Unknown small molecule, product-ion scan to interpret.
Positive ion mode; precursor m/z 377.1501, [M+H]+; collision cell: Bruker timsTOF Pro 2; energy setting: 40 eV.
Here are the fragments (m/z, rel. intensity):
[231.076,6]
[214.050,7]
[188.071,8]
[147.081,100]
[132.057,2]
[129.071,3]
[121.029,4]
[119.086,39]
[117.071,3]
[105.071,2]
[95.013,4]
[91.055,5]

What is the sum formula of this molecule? C22H20N2O4
Translate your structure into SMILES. Cc1cccc2c1OCCC2NC(=O)c1ccc(NC(=O)c2ccco2)cc1
